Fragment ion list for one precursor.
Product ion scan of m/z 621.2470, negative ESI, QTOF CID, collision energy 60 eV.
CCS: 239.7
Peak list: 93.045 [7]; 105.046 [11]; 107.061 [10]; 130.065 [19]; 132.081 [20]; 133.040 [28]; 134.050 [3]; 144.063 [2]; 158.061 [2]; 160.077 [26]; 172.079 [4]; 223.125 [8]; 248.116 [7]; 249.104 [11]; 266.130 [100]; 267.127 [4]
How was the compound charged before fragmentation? [2M-H]-. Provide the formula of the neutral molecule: C17H17N3O3. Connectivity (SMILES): OC(=O)C1c2ccccc2CCN1C(=O)CCc1ccncn1.
